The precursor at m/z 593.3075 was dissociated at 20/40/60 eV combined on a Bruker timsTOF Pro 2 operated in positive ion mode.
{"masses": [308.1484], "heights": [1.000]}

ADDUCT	[2M+Na]+
NEUTRAL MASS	285.1590
FORMULA	C15H19N5O
PRECURSOR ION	C30H38N10NaO2+
